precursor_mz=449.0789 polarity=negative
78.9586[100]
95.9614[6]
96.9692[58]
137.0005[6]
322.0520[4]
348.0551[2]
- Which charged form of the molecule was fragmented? [M-H]-
- Neutral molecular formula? C17H16FN6O6P
- So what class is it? Pyridines and derivatives / Phenylpyridines
- What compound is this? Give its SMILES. Cn1nnc(-c2ccc(-c3ccc(N4CC(COP(=O)(O)O)OC4=O)cc3F)cn2)n1
- Name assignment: Tedizolid phosphate
- Instrument: Orbitrap ID-X
- Which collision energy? NCE 60
